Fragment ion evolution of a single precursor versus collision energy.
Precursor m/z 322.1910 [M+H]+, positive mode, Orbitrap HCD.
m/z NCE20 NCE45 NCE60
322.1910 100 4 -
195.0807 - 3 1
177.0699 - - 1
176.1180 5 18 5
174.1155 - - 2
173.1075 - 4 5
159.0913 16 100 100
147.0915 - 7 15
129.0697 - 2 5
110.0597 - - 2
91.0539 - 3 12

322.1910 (C20H24N3O+) rules the low-energy spectrum, and 159.0913 (C10H11N2+) rules the high-energy one.
FRAGMENTS	176.1180 C10H14N3+; 159.0913 C10H11N2+; 147.0915 C9H11N2+; 91.0539 C7H7+
FORMULA	C20H23N3O
SMILES	Cc1cccn2cc(CCNC(=O)CCCc3ccccc3)nc12
